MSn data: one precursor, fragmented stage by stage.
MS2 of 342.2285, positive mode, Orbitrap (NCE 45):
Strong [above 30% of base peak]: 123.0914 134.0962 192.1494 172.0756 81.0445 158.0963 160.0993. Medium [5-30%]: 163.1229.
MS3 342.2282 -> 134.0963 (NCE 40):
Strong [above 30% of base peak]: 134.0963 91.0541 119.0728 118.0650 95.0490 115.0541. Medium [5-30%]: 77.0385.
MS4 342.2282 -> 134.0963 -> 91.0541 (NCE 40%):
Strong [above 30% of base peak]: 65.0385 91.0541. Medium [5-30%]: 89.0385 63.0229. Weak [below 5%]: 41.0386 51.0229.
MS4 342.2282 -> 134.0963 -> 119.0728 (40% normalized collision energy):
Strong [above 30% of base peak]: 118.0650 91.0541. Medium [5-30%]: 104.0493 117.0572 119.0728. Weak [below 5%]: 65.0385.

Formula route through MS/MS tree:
C19H28N5O+ -(C10H16N4O)-> C9H12N+ -(C2H5N)-> C7H7+
C19H28N5O+ -(C10H16N4O)-> C9H12N+ -(CH3)-> C8H9N+
{"adduct": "[M+H]+", "formula": "C19H27N5O", "smiles": "CC(C)n1ccc(CC(=O)N2CCc3nc(C(C)(C)C)ncc3C2)n1"}
